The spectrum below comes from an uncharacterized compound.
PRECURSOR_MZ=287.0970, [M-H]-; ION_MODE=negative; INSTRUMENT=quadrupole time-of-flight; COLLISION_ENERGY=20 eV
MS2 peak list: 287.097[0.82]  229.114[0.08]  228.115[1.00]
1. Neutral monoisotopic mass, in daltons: 288.1045
2. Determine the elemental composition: C14H16N4OS
3. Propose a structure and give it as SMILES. O=C(CN1CCCC1c1ccccc1)Nc1nncs1
4. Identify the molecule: 2-(2-phenylpyrrolidin-1-yl)-N-(1,3,4-thiadiazol-2-yl)acetamide
